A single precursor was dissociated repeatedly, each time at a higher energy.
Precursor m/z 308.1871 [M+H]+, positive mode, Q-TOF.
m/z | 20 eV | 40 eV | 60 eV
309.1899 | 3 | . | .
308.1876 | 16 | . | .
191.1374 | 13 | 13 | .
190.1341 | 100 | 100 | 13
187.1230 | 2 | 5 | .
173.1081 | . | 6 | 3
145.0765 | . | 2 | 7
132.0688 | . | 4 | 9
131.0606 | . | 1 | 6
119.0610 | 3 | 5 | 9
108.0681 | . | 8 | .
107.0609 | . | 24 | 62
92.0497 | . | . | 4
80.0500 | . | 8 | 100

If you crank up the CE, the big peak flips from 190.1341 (C11H16N3+) to 80.0500 (C5H6N+).
FRAGMENTS	190.1341 C11H16N3+, 107.0609 C6H7N2+, 80.0500 C5H6N+
FORMULA	C18H21N5
NAME	4-{[2-(1H-1,3-benzodiazol-2-yl)piperidin-1-yl]methyl}pyridin-2-amine
SMILES	Nc1cc(CN2CCCCC2c2nc3ccccc3[nH]2)ccn1
